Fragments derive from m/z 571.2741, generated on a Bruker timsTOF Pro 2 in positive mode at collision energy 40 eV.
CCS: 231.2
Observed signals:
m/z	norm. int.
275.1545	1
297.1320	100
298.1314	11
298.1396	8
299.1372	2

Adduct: [2M+Na]+
Empirical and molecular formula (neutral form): C14H18N4O2
Major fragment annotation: 297.1320 C14H18N4NaO2+
